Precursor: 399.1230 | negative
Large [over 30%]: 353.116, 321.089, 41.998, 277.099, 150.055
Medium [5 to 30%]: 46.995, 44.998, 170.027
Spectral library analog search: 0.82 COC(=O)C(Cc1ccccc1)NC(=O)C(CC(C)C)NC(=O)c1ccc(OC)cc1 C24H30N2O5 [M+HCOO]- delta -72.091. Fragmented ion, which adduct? [M+HCOO]-. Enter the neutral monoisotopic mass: 354.1249. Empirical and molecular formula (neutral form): C16H22N2O5S. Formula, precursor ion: C17H23N2O7S-. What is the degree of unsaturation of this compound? 7. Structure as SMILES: COC(=O)C(CCSC)NC(=O)CNC(=O)c1ccc(OC)cc1. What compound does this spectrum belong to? methyl N-((4-methoxyphenyl)carbonyl)glycylmethioninate. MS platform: Orbitrap ID-X. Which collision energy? stepped or merged NCE 15/20/60.
